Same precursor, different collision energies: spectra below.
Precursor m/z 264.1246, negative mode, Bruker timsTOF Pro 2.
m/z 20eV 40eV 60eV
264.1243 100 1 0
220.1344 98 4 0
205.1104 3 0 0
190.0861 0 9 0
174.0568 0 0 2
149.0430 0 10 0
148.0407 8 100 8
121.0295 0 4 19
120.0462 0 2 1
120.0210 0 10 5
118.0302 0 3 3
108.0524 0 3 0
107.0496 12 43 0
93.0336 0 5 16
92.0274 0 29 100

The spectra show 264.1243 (C14H18NO4-) as the strongest signal at low energy, with 92.0274 (C6H4O-) taking its place at high energy.
1. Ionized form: [M-H]-
2. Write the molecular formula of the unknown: C14H19NO4
3. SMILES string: COc1ccc(C(=O)NC(C(=O)O)C(C)(C)C)cc1
